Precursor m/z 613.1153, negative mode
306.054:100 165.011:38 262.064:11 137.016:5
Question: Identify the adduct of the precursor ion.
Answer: [2M-H]-
Question: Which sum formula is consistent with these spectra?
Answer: C15H14ClNO4
Question: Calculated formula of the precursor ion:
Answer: C30H27Cl2N2O8-
Question: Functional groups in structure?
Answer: carboxylic acid, amide, benzene ring, pyrrolidine, furan, aryl chloride
Question: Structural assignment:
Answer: Cc1c(C(=O)N2CCC(C(=O)O)C2)oc2ccc(Cl)cc12
Question: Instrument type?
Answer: Bruker timsTOF Pro 2
Question: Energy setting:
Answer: 20/40/60 eV combined
Question: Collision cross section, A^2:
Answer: 226.9
